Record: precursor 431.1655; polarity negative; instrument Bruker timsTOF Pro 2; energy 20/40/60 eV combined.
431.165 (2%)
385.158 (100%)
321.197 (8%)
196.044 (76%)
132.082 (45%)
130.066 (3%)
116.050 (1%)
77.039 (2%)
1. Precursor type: [M+HCOO]-
2. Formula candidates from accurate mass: C21H26N2O3S (+2.3 ppm), C13H24F6N2O4 (+8.5 ppm), C9H23F5N8OS (+9.7 ppm); 99 CHNOPSFCl formulas within 10 ppm
3. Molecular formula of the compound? C21H26N2O3S
4. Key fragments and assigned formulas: 385.158 C21H25N2O3S-, 321.197 C21H25N2O-, 196.044 C9H10NO2S-, 132.082 C9H10N-, 130.066 C9H8N-
5. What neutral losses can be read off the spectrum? CH2O2 (formic acid from the adduct) to 385.158
6. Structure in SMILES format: Cc1ccc(CC(C)NC(=O)N2CCS(=O)(=O)c3ccccc3C2)c(C)c1
